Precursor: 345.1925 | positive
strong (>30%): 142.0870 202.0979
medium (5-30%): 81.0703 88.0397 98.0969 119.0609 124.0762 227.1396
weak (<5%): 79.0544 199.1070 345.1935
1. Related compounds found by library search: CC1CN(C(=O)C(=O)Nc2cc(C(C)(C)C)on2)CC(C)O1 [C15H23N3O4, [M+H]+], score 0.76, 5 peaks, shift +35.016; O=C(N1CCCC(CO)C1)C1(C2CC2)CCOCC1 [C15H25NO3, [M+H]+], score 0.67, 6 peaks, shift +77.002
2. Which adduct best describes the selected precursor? [M+H]+
3. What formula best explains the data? C18H24N4O3
4. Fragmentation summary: 202.0979 C11H12N3O+, 142.0870 C7H12NO2+, 98.0969 C6H12N+
5. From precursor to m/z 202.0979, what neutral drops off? C7H13NO2
6. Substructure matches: amide; alcohol; benzene ring; piperidine; imidazole
7. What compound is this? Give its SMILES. O=C(NCCCn1cnc2ccccc21)C(=O)N1CCCC(CO)C1
8. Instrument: Bruker timsTOF Pro 2
9. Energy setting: 40 eV
10. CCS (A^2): 174.0
